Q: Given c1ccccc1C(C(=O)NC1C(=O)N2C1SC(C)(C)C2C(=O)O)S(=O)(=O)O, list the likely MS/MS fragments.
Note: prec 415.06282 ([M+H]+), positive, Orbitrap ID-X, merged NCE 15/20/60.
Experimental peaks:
Peak;mass/charge;Abund
1;160.04254;999
2;114.03698;598
3;87.02599;91
4;70.06477;29
5;142.03204;21
